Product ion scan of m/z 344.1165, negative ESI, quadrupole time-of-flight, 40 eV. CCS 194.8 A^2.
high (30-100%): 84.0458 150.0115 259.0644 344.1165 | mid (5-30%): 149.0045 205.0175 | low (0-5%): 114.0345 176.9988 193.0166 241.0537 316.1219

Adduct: [M-H]-
So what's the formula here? C18H20ClN3O2
Functional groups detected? amide; lactam; benzene ring; indole; piperidine; aryl chloride
Report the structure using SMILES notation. O=C(c1cc2ccc(Cl)cc2[nH]1)N1CCC(N2CCCC2=O)CC1
Compound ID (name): 1-[1-(6-chloro-1H-indole-2-carbonyl)piperidin-4-yl]pyrrolidin-2-one
